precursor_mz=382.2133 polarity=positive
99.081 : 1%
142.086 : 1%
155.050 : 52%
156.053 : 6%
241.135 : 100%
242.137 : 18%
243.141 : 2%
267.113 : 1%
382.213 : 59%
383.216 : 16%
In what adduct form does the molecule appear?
[M+H]+
Empirical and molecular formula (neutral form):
C22H27N3O3
Fragment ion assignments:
241.135 C15H17N2O+; 155.050 C11H7O+
RDBE:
11
Report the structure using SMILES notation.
C1CN(C(=O)c2cccc3ccccc23)CCN1C(=O)NC(C)C1CCCO1
Instrument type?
Bruker timsTOF Pro 2
CE:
20 eV
Collision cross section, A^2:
196.8
